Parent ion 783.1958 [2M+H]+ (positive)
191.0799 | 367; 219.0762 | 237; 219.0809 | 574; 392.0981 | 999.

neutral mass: 391.0926
formula: C14H16F3N5O3S
smiles: CCOC(=O)c1nnc(NC(=O)Cc2c(C)nn(CC(F)(F)F)c2C)s1
instrument: Bruker timsTOF Pro 2
collision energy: 60 eV
ccs: 258.0
